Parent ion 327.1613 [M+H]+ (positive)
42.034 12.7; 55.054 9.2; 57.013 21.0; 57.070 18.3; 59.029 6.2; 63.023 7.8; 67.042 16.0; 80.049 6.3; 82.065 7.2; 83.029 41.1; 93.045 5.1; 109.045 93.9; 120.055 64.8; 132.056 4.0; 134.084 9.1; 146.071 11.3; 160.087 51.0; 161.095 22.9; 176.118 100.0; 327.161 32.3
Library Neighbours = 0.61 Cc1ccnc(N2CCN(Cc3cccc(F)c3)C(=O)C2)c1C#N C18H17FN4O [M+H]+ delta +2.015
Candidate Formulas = C18H19FN4O (-0.8 ppm), C13H19F5N4 (+3.2 ppm), C17H26O4S (-3.5 ppm); 21 CHNOPSFCl formulas within 5 ppm
Formula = C18H19FN4O
Precursor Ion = C18H20FN4O+
Smiles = CC(C)(C)c1cn2nc(C(=O)NCc3ccccc3F)ccc2n1
Instrument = Orbitrap ID-X, MSn scans merged into one pseudo-MS2
Collision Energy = merged NCE 20/40/45/60
